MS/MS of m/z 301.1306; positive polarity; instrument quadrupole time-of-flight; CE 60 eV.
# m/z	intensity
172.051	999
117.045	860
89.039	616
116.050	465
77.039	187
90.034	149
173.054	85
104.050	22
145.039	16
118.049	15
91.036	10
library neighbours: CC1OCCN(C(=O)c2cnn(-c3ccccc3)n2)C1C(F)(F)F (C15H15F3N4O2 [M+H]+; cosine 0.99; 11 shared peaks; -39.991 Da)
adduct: [M+H]+
neutral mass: 300.1222
formula: C15H16N4O3
smiles: O=C(CNC(=O)c1cnn(-c2ccccc2)n1)OCC1CC1
